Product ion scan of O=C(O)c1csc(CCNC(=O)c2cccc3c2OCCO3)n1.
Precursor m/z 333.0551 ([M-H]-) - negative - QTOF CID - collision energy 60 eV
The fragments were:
(65.9981, 20) (79.0177, 11)(C5H3O-) (91.0187, 11)(C6H3O-) (92.0269, 21)(C6H4O-)
(107.0132, 13)(C6H3O2-) (109.0295, 100)(C6H5O2-) (130.0282, 9)(C8H4NO-) (134.0247, 26)(C7H4NO2-)
(135.0449, 41)(C8H7O2-) (146.0248, 26)(C8H4NO2-) (152.0355, 36)(C7H6NO3-) (174.0197, 25)
(174.0434, 11) (175.0502, 13) (176.0353, 14)(C9H6NO3-) (185.0355, 15)
(202.0509, 19) (211.0510, 10) (215.9997, 26) (243.0226, 32)(C12H7N2O2S-)
